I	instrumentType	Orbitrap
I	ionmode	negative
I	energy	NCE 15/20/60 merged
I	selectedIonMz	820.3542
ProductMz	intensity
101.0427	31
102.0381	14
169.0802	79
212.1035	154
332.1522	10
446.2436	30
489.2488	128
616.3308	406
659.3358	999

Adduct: [M+HCOO]-
Neutral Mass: 775.3550
Formula: C40H53N7O5S2
Class: Carboxylic acids and derivatives / Amino acids, peptides, and analogues
Smiles: CC(C)c1nc(CN(C)C(=O)NC(CCN2CCOCC2)C(=O)NC(CCC(Cc2ccccc2)NC(=O)OCc2cncs2)Cc2ccccc2)cs1
Name: Cobicistat
